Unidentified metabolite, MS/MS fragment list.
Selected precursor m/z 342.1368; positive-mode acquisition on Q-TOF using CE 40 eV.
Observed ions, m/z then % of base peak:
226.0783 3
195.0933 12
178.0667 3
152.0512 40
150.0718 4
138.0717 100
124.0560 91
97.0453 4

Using [M+H]+, the arithmetic 342.1368 - 1.0073 gives 341.1295 Da for M.
55 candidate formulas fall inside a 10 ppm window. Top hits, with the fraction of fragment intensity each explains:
C14H17F2N5O3 -1.2 ppm, 99%
C17H16FN5O2 +2.1 ppm, 100%
C15H21FN3O3P -2.7 ppm, 99%
C16H21ClFN3O2 -3.3 ppm, 99%
C14H20FN5O2S -7.8 ppm, 99%
Top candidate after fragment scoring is C17H16FN5O2 at +2.1 ppm with RDBE 12.
Product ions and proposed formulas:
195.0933 C10H12FN2O+, loss of C7H5N3O
152.0512 C8H7FNO+, loss of C9H10N4O
138.0717 C8H9FN+, loss of C9H8N4O2
124.0560 C7H7FN+, loss of C10H10N4O2
97.0453 C6H6F+, loss of C11H11N5O2
The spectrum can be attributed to 2-(3-fluorophenyl)-2-[methyl({[3-(pyridin-2-yl)-1,2,4-oxadiazol-5-yl]methyl})amino]acetamide, C17H16FN5O2, CN(Cc1nc(-c2ccccn2)no1)C(C(N)=O)c1cccc(F)c1.
